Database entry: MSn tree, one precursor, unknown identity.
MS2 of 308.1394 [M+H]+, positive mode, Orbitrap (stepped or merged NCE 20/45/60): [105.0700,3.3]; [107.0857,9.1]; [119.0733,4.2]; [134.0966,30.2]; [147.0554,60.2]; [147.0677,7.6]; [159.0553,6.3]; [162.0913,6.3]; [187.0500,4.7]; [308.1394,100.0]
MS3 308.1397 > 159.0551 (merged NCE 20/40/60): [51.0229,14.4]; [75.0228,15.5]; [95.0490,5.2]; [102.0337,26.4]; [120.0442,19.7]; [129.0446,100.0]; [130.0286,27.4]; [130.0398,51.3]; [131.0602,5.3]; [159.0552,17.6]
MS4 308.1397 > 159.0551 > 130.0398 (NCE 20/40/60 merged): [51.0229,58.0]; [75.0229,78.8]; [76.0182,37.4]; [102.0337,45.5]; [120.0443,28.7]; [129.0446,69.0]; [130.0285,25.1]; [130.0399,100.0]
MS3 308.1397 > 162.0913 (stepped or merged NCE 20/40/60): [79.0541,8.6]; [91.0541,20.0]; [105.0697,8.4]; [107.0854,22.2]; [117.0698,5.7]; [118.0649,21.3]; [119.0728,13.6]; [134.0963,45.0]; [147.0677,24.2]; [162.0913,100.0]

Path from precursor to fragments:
C18H18N3O2+ -(C9H11NO)-> C9H7N2O+
C18H18N3O2+ -(C8H6N2O)-> C10H12NO+
Assigned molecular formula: C18H17N3O2
SMILES: Cc1cc(C)cc(NC(=O)Cn2cnc3ccccc3c2=O)c1
